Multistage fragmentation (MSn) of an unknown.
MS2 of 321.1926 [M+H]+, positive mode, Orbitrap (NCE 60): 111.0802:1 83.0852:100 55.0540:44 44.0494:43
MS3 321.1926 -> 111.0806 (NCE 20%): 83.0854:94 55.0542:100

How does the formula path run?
C16H25N4O3+ -(C9H14N4O2)-> C7H11O+
Question: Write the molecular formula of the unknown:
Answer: C16H24N4O3
Question: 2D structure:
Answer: CC(NC(=O)C1CCCCC1)C(=O)NCc1nc(C2CC2)no1
